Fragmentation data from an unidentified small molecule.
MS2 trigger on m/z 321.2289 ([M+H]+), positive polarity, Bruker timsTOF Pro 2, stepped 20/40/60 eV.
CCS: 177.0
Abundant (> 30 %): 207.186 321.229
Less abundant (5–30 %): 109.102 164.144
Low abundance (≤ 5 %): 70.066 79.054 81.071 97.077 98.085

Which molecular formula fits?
C17H28N4O2
Functional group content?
methoxy, tertiary amine, piperazine
2D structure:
C(OC)c1noc(CN2CCN(CC34CCC(CC3)C4)CC2)n1
Title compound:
1-({bicyclo[2.2.1]heptan-1-yl}methyl)-4-{[3-(methoxymethyl)-1,2,4-oxadiazol-5-yl]methyl}piperazine
